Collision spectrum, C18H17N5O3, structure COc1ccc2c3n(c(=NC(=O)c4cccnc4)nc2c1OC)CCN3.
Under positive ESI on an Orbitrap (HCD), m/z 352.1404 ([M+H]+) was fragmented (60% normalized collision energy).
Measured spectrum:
peak	ProductMz	Abundance %
1	336.1103	4
2	273.0993	5
3	259.0831	5
4	257.0673	4
5	241.0725	10
6	232.0722	18
7	231.0881	17
8	229.0724	9
9	204.0771	9
10	203.0565	3
11	106.0285	100
12	96.0442	21
13	80.0492	17
14	79.0414	2
15	78.0336	39
16	51.0228	3
17	44.0494	9
